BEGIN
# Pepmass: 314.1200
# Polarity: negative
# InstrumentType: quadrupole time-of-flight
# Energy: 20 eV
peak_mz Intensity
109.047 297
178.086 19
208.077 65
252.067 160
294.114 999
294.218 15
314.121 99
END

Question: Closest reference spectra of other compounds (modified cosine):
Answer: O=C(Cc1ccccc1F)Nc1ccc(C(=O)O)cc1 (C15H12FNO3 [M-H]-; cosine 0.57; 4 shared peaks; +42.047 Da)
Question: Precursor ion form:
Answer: [M-H]-
Question: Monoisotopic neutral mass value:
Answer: 315.1271
Question: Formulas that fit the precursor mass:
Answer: C18H18FNO3 (+0.6 ppm), C15H19F2NO4 (-3.0 ppm), C11H23FNO6P (+8.2 ppm); 43 CHNOPSFCl formulas within 10 ppm
Question: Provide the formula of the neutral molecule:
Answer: C18H18FNO3
Question: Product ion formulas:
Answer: 294.114 C18H16NO3-; 252.067 C15H10NO3-; 208.077 C14H10NO-; 109.047 C7H6F-
Question: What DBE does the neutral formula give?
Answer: 10
Question: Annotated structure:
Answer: CC(C)OC(=O)c1ccc(NC(=O)Cc2ccccc2F)cc1
